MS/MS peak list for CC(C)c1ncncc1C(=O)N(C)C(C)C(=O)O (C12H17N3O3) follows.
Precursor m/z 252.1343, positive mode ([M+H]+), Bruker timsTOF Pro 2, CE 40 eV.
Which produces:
{67.055, 164}; {77.040, 178}; {94.066, 1000}; {96.081, 158}; {121.077, 637}; {122.061, 304}; {131.061, 211}; {149.072, 933}
